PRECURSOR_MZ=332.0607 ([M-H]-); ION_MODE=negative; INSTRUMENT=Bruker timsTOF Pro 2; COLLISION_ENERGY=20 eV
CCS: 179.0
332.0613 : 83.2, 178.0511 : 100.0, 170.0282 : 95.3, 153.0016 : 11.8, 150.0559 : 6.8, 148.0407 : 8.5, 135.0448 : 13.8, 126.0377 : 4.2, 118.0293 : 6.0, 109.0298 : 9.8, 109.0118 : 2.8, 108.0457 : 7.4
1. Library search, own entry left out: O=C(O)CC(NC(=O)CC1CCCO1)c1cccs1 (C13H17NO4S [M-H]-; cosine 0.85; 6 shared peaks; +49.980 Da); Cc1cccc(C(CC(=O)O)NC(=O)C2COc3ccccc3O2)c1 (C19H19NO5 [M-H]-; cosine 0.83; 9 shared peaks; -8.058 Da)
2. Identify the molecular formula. C16H15NO5S
3. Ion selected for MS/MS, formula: C16H14NO5S-
4. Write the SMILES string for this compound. O=C(O)CC(NC(=O)C1COc2ccccc2O1)c1cccs1
